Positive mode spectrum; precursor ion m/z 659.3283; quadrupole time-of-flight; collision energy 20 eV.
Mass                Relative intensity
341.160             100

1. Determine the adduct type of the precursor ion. [2M+Na]+
2. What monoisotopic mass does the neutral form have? 318.1692
3. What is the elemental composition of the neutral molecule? C16H22N4O3
